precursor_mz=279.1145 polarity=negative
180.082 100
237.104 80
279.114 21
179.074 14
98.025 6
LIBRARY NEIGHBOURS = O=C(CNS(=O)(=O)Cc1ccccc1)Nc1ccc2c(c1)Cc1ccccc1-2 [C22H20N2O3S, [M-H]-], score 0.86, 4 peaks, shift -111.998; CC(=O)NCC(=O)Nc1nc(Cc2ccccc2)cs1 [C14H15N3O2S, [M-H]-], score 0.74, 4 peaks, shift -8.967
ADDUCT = [M-H]-
FORMULA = C17H16N2O2
SMILES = CC(=O)NCC(=O)Nc1ccc2c(c1)Cc1ccccc1-2
INSTRUMENT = Bruker timsTOF Pro 2
COLLISION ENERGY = stepped 20/40/60 eV
CCS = 172.9
